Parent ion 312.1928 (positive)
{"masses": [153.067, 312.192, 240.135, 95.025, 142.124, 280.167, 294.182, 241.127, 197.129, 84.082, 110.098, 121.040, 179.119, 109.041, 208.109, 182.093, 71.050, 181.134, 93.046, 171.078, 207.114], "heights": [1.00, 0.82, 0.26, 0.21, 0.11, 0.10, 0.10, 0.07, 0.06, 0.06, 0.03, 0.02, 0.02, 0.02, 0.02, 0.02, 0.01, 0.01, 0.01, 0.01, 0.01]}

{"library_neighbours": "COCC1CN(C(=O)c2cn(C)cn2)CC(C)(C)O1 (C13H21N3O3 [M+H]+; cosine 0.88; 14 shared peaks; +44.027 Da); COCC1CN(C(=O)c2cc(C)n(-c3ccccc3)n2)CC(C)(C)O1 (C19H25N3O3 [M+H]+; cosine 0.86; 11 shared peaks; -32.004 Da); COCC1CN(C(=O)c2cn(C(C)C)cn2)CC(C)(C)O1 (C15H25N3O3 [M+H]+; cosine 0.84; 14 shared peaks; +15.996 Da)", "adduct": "[M+H]+", "formula": "C15H25N3O4", "fragments": "294.182 C15H24N3O3+; 280.167 C14H22N3O3+; 240.135 C11H18N3O3+; 153.067 C7H9N2O2+; 142.124 C8H16NO+; 110.098 C7H12N+; 95.025 C4H3N2O+; 84.082 C5H10N+", "groups": "amide; methoxy; morpholine; pyrazole", "smiles": "n1(CCOC)ccc(C(=O)N2CC(COC)OC(C)(C)C2)n1", "instrument": "Bruker timsTOF Pro 2", "collision_energy": "20/40/60 eV combined", "ccs": "175.2"}
